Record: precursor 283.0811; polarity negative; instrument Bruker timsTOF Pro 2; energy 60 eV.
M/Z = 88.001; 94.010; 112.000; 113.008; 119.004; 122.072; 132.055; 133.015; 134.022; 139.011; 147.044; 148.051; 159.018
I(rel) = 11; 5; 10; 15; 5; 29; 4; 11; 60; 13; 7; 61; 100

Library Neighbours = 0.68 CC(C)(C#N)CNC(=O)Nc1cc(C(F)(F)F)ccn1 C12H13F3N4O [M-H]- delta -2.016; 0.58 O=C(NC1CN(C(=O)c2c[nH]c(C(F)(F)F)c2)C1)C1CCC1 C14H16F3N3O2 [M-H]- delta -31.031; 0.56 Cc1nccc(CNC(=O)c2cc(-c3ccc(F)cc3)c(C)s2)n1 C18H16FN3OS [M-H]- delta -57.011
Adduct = [M-H]-
Formula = C12H11F3N4O
Groups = amide; pyrazole; trifluoromethyl
Smiles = O=C(Nc1cc(C2CC2)n[nH]1)c1ccc(C(F)(F)F)[nH]1
Name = N-(3-cyclopropyl-1H-pyrazol-5-yl)-5-(trifluoromethyl)-1H-pyrrole-2-carboxamide
